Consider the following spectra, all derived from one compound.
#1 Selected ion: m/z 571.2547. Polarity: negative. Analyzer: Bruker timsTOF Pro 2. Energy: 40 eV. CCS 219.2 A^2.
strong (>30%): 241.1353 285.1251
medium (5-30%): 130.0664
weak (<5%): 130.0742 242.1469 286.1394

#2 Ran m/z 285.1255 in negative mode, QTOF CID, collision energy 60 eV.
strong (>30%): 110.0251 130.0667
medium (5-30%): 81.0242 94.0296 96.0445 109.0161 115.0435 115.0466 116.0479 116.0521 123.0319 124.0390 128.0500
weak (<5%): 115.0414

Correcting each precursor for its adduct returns 286.1310 from 571.2547 as [2M-H]-, 286.1328 from 285.1255 as [M-H]-.
{"formula": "C16H18N2O3", "fragments": "from the [2M-H]- precursor, 285.1251 C16H17N2O3-, 241.1353 C15H17N2O-, 130.0664 C9H8N-", "smiles": "Cn1c(C(=O)N2CCCC(C(=O)O)C2)cc2ccccc21", "name": "1-(1-methyl-1H-indole-2-carbonyl)piperidine-3-carboxylic acid"}
